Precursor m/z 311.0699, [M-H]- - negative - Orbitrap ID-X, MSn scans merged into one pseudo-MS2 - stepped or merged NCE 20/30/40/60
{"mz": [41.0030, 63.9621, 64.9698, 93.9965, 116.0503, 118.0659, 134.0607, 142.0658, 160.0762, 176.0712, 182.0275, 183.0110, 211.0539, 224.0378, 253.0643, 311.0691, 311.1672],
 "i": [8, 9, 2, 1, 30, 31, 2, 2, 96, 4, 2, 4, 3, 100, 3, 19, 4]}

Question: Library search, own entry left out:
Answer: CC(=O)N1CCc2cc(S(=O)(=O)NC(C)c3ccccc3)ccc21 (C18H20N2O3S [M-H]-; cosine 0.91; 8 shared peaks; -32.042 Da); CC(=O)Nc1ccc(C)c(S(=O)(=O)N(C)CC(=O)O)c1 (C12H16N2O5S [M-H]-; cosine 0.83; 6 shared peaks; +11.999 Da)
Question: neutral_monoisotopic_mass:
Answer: 312.0780
Question: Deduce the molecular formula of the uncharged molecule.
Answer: C13H16N2O5S
Question: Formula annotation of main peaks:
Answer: 224.0378 C10H10NO3S-, 160.0762 C10H10NO-, 118.0659 C8H8N-, 116.0503 C8H6N-, 63.9621 O2S-
Question: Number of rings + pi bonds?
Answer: 7
Question: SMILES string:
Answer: CC(=O)N1CCc2ccc(S(=O)(=O)N(C)CC(=O)O)cc21
